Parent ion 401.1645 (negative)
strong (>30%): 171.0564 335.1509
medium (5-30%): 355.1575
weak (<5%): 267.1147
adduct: [M+HCOO]-
neutral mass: 356.1649
candidate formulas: C16H22F2N4O3 (+0.8 ppm), C19H21FN4O2 (+4.1 ppm), C14H21F5N4O (+7.7 ppm), C14H24N6O3S (+9.1 ppm), C15H24N4O6 (-9.2 ppm); 59 CHNOPSFCl formulas within 10 ppm
formula: C19H21FN4O2
neutral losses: CH2O2 (formic acid from the adduct) to 355.1575
groups: amide; alcohol; nitrile; benzene ring; imidazole; aryl fluoride
smiles: N#Cc1ccc(CCC(=O)NC2CC(Cn3ccnc3)CC2O)c(F)c1
instrument: Bruker timsTOF Pro 2
collision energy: 20 eV
ccs: 277.7
